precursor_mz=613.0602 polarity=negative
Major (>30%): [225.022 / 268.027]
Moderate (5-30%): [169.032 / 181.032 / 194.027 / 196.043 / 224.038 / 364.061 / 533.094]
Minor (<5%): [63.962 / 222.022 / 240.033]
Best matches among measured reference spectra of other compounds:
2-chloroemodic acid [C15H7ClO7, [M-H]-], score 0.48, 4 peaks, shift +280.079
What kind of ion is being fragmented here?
[M-H]-
So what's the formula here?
C29H24Cl2N2O7S
Report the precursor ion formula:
C29H23Cl2N2O7S-
Top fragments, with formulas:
533.094 C28H22ClN2O5S-; 268.027 C11H10NO5S-; 224.038 C10H10NO3S-; 196.043 C9H10NO2S-; 181.032 C9H9O2S-
What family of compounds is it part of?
Organic acids and derivatives > Carboxylic acids and derivatives > Amino acids, peptides, and analogues
Structure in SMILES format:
CS(=O)(=O)c1cccc(CC(NC(=O)c2c(Cl)cc3c(c2Cl)CCN(C(=O)c2ccc4ccoc4c2)C3)C(=O)O)c1
Proposed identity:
Lifitegrast
Instrument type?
Orbitrap ID-X
Energy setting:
30% (normalized)
